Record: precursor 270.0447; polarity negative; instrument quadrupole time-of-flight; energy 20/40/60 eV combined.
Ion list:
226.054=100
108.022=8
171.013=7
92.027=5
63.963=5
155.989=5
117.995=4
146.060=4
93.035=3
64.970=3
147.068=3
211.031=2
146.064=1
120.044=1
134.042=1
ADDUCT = [M-H]-
NEUTRAL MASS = 271.0514
PRECURSOR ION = C11H12NO5S-
FRAGMENTS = 226.054 C10H12NO3S-; 171.013 C7H7O3S-; 155.989 C6H4O3S-; 93.035 C6H5O-; 92.027 C6H4O-; 64.970 HO2S-; 63.963 O2S-
NEUTRAL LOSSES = CO2 (carbon dioxide) to 226.054
FORMULA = C11H13NO5S
RDBE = 6
GROUPS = carboxylic acid, methoxy, sulfonamide, benzene ring
SMILES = COc1ccc(S(=O)(=O)N2CC(C(=O)O)C2)cc1
